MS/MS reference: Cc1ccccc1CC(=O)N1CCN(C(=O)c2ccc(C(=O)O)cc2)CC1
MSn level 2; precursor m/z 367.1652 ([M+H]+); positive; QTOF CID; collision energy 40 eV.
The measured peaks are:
77.0394 2
79.0551 2
105.0704 54
121.0291 8
149.0240 100
192.0658 7
235.1088 9
